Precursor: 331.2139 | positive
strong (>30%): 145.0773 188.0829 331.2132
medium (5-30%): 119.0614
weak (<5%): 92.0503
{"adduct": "[M+H]+", "neutral_mass": "330.2056", "formula": "C18H26N4O2", "fragments": "188.0829 C10H10N3O+, 145.0773 C9H9N2+, 119.0614 C7H7N2+, 92.0503 C6H6N+", "groups": "urea, pyridine, morpholine, imidazole", "smiles": "Cc1ccn2cc(CNC(=O)N3CC(C)(C)OC(C)(C)C3)nc2c1", "instrument": "Bruker timsTOF Pro 2", "collision_energy": "stepped 20/40/60 eV", "ccs": "186.4"}
